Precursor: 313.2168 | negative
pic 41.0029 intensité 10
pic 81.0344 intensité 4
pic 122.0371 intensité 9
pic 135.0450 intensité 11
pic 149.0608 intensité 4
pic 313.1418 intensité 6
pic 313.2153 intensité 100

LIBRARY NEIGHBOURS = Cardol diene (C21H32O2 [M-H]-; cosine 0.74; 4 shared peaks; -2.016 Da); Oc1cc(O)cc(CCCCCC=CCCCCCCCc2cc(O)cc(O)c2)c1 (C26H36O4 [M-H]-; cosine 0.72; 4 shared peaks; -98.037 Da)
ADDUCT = [M-H]-
FORMULA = C21H30O2
PRECURSOR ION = C21H29O2-
FRAGMENTS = 149.0608 C9H9O2-; 135.0450 C8H7O2-; 122.0371 C7H6O2-
CLASS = Benzenediols
NP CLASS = Polyketides; Aromatic polyketides; Catechols with side chains
SMILES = C=CCC=CCC=CCCCCCCCc1cc(O)cc(O)c1
NAME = Cardol triene
MAIN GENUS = Anacardium
INSTRUMENT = Orbitrap ID-X
COLLISION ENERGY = stepped or merged NCE 20/45/60
